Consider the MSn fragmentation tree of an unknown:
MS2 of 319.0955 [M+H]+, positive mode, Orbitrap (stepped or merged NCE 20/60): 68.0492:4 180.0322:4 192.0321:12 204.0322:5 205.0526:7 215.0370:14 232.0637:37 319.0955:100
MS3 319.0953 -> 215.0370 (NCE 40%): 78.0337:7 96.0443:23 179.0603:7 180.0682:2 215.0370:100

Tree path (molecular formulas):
C15H16ClN4O2+ -(C3H8N2O2)-> C12H8ClN2+
Formula	C15H15ClN4O2
Smiles	O=C1OCCN1C1CCN(c2ncnc3ccc(Cl)cc23)C1
